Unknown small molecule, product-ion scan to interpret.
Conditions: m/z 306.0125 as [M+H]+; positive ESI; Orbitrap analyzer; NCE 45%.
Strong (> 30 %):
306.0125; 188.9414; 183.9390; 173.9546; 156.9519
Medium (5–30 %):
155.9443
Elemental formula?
C14H12BrNO2
Predicted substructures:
ester; benzene ring; pyridine; aryl bromide
Identify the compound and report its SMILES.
Cc1cccc(OC(=O)c2cncc(Br)c2)c1C
